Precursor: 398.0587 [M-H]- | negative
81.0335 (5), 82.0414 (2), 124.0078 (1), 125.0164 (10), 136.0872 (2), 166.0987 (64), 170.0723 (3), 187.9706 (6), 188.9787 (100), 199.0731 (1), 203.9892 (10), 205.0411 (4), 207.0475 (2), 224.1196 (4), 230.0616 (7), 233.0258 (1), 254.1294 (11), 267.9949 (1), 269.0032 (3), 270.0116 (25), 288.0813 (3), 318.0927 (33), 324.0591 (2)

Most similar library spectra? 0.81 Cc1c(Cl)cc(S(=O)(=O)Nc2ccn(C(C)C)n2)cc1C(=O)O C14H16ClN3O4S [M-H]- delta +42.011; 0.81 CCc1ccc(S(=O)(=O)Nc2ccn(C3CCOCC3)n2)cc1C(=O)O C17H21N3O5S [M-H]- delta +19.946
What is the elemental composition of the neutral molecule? C16H18ClN3O5S
Elemental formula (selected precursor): C16H17ClN3O5S-
Annotate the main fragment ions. 318.0927 C15H16N3O3S-; 270.0116 C10H9ClN3O2S-; 203.9892 C7H7ClNO2S-; 188.9787 C7H6ClO2S-; 166.0987 C8H12N3O-
Structure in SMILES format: Cc1c(Cl)cc(S(=O)(=O)Nc2ccn(C3CCOCC3)n2)cc1C(=O)O
Which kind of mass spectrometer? Bruker timsTOF Pro 2
CE: 40 eV
CCS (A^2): 182.6
